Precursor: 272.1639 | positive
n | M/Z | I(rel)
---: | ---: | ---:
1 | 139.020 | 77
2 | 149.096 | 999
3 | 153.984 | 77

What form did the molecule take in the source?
[M+H-H2O]+
Monoisotopic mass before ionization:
289.1678
Which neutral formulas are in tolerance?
C12H24ClN5O (+0.9 ppm), C15H25F2NS (-1.3 ppm), C17H23NO3 (-2.1 ppm), C13H27N3S2 (+8.8 ppm); 12 CHNOPSFCl formulas within 10 ppm
State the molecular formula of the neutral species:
C17H23NO3
What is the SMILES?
COc1cc(CCNC(=O)C2CC3CCC2O3)ccc1C
Instrument:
Bruker timsTOF Pro 2
Which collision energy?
20 eV
CCS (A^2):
161.6
